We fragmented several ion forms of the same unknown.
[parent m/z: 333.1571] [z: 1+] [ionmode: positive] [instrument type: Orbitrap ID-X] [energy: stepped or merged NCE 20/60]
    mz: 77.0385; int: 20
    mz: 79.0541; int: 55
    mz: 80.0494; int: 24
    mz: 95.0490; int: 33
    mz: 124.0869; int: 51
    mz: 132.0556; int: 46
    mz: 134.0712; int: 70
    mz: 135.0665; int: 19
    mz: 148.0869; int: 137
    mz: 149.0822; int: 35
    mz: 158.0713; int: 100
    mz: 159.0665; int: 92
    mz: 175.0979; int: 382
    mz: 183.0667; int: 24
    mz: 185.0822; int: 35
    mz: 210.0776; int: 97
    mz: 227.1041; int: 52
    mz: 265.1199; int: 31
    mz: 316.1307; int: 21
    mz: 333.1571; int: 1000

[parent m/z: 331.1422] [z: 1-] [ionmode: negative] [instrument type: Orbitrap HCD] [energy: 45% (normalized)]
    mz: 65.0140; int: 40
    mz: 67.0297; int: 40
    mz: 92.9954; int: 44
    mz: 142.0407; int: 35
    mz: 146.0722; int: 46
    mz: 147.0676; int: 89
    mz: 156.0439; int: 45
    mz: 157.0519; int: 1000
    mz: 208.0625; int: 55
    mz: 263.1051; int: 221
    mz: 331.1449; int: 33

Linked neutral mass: 332.1498 from 333.1571 as [M+H]+; 332.1495 from 331.1422 as [M-H]-
formula	C17H16N8
fragments	from the [M-H]- precursor, 208.0625 C11H6N5-; 157.0519 C8H5N4-; 156.0439 C8H4N4-; 67.0297 C3H3N2-; 65.0140 C3HN2-
class	Benzimidazoles
smiles	c1cc(Nc2cc(C3CC3)[nH]n2)nc(Nc2ccc3nc[nH]c3c2)n1
